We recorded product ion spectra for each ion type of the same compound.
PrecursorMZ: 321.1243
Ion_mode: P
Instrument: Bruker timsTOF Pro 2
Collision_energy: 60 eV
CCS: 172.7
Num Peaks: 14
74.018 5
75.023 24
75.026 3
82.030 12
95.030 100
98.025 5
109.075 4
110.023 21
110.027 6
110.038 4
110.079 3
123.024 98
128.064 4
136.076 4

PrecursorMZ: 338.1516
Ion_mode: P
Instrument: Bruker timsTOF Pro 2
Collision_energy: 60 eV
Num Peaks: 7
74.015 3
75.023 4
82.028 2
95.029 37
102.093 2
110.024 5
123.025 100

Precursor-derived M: 337.1436 from 321.1243 as [M+H-NH3]+; 337.1443 from 338.1516 as [M+H]+.
formula: C16H20FN3O4
fragments: from the [M+H]+ precursor, 123.025 C7H4FO+, 110.024 C5H4NO2+, 95.029 C6H4F+, 75.023 C6H3+
smiles: O(CC)C1CN(C(=O)C(CC(N)=O)NC(=O)c2ccccc2F)C1
